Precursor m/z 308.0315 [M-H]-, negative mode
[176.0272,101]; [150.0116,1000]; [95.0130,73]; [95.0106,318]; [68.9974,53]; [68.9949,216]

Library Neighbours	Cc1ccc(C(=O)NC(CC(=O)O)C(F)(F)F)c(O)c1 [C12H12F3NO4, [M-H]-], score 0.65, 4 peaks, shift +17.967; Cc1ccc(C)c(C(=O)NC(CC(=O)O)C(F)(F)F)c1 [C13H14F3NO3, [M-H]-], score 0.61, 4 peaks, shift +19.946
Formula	C12H11ClF3NO3
Precursor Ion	C12H10ClF3NO3-
Smiles	O=C(NC(CC(=O)O)C(F)(F)F)c1ccc(C)c(Cl)c1
Instrument	Bruker timsTOF Pro 2
Collision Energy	60 eV
Ccs	164.9
